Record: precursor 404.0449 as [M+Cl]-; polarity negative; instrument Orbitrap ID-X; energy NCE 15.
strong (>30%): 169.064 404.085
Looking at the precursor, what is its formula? C16H14ClF3N3O2S-
Proposed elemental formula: C16H14F3N3O2S
What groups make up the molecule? amide; nitrile; thioether; pyridine; furan; trifluoromethyl
Annotation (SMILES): c1(C(F)(F)F)cc(-c2ccco2)nc(SCC(=O)NCCC)c1C#N
